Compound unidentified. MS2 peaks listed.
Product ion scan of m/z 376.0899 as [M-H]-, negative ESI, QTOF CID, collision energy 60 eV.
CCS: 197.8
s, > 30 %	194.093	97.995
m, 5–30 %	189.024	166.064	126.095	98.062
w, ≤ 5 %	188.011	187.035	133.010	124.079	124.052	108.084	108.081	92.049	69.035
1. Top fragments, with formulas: 108.081 C7H10N-, 98.062 C5H8NO-, 97.995 C3H2N2S-
2. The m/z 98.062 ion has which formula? C5H8NO-
3. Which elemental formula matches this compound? C18H20ClN3O2S
4. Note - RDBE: 10
5. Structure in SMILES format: O=C(Nc1ncc(Cc2ccccc2Cl)s1)N1CCOC2(CCC2)C1
6. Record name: N-{5-[(2-chlorophenyl)methyl]-1,3-thiazol-2-yl}-5-oxa-8-azaspiro[3.5]nonane-8-carboxamide
